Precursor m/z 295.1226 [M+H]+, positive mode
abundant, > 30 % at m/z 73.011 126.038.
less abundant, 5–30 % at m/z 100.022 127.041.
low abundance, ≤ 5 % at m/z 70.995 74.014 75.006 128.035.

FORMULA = C13H18N4O2S
GROUPS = urea, thiazole
SMILES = CCc1onc(C)c1NC(=O)NC(C)c1ncc(C)s1
INSTRUMENT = Bruker timsTOF Pro 2
COLLISION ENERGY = 60 eV
CCS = 167.7
